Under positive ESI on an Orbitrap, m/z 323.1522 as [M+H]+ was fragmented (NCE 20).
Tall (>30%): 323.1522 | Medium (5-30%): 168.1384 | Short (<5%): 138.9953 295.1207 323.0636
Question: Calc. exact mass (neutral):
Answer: 322.1448
Question: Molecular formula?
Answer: C17H23ClN2O2
Question: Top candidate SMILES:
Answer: O=C(NCC1CCN(C2CCOC2)CC1)c1ccccc1Cl
